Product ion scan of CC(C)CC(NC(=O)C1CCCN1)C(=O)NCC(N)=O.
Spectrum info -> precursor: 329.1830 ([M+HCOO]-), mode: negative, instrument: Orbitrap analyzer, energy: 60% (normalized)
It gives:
MAJOR (30-100%): [41.998 [CNO-], 44.998, 73.040 [C2H5N2O-], 113.072 [C5H9N2O-], 151.087 [C8H11N2O-], 168.114 [C8H14N3O-]]
MODERATE (5-30%): [82.066 [C5H8N-], 186.124 [C8H16N3O2-]]
